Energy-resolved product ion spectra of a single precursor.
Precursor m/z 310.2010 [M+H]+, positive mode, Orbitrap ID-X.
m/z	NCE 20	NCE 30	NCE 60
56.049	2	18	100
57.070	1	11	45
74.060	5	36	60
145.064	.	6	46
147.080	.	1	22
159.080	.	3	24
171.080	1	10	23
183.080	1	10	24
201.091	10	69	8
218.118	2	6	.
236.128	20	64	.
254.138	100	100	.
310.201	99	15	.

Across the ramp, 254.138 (C13H20NO4+) is the base peak at the low end and 56.049 (C3H6N+) at the high end.
1. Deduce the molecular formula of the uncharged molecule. C17H27NO4
2. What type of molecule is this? Benzenoids > Tetralins
3. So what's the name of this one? nadolol
4. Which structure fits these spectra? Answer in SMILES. CC(C)(C)NCC(O)COc1cccc2c1CC(O)C(O)C2
